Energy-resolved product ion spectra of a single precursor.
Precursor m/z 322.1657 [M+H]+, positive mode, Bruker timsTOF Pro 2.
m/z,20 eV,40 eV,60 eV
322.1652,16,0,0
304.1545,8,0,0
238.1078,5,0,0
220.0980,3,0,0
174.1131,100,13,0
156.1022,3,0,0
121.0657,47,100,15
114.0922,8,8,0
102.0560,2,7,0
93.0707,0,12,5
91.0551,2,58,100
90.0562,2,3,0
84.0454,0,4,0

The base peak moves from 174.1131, C8H16NO3+, at the lowest energy to 91.0551, C7H7+, at the highest.
- Annotate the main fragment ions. 174.1131 C8H16NO3+; 121.0657 C8H9O+; 93.0707 C7H9+; 91.0551 C7H7+
- Empirical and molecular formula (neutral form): C17H23NO5
- Which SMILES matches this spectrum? COc1ccccc1CC(=O)N(CCC(=O)O)C1CCOCC1
